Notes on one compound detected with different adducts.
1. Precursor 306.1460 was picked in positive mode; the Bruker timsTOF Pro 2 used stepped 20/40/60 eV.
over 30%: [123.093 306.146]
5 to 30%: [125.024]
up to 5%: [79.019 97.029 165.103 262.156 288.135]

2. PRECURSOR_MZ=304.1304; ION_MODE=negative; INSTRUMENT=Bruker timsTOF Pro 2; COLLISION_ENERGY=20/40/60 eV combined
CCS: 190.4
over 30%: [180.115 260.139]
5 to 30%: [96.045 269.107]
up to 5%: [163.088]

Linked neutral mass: 305.1387 from 306.1460 as [M+H]+, 305.1377 from 304.1304 as [M-H]-
Question: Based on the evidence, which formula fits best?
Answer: C15H19N3O4
Question: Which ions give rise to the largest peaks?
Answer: from the [M-H]- precursor, 260.139 C14H18N3O2-, 180.115 C9H14N3O-, 96.045 C5H6NO-
Question: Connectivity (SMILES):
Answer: Cc1nn(C)c(C)c1CCC(=O)NCc1ccc(C(=O)O)o1
